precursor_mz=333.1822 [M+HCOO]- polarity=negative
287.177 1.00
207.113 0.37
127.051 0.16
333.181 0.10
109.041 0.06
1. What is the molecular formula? C17H24N2O2
2. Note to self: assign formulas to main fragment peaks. 287.177 C17H23N2O2-, 207.113 C11H15N2O2-, 127.051 C5H7N2O2-
3. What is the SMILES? O=C(NC1CC=CCC1)C1CC1C(=O)NC1CC=CCC1
4. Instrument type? Bruker timsTOF Pro 2
5. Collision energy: 20 eV
6. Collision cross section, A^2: 186.7
